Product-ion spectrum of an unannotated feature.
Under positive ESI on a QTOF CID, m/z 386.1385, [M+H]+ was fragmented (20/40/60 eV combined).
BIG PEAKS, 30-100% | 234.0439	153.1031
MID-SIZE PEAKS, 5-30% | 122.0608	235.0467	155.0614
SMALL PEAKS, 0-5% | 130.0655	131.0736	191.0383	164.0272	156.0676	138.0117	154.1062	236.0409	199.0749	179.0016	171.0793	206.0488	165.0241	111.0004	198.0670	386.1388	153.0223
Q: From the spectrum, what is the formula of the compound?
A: C19H20ClN5O2
Q: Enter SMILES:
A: COc1cccc(CN(C)C(=O)Nc2nn(-c3ccccc3Cl)cc2C)n1
Q: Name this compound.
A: 3-[1-(2-chlorophenyl)-4-methyl-1H-pyrazol-3-yl]-1-[(6-methoxypyridin-2-yl)methyl]-1-methylurea
